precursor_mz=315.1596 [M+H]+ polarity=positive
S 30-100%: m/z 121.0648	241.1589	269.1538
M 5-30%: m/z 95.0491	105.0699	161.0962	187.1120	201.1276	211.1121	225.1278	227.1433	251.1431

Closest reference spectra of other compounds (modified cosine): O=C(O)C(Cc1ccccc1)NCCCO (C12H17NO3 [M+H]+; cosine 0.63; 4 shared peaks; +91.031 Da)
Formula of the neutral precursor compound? C19H22O4
Rings/DBs: 9
Molecule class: Diterpenoids
Structure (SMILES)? CC1=CC(=O)CC2C1CCC(C)C21COC(c2ccoc2)C1=O
What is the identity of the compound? cis-Dehydrocrotonin
Instrument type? Orbitrap ID-X
CE: NCE 30%
